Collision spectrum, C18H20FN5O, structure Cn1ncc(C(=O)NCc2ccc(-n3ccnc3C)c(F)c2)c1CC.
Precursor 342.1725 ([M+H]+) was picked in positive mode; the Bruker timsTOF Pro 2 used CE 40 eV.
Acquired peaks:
Peak m/z: 342.1735 204.0937 148.0562 190.0906 232.0887 137.0715 189.0832
Intensity: 1.00 0.48 0.38 0.37 0.26 0.23 0.05
assignment: [C18H21FN5O+] [C11H11FN3+] - [C11H11FN2+] [C12H11FN3O+] [C7H9N2O+] [C11H10FN2+]
Collision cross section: 192.8
